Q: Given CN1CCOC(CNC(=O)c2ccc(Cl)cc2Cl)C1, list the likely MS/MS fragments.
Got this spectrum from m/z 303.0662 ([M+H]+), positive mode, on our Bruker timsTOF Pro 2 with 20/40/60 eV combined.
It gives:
<peaks>
[108.984,18] C6H2Cl+
[114.092,65] C6H12NO+
[144.961,44] C6H3Cl2+
[172.957,100] C7H3Cl2O+
[303.067,80] C13H17Cl2N2O2+
</peaks>
CCS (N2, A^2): 171.6
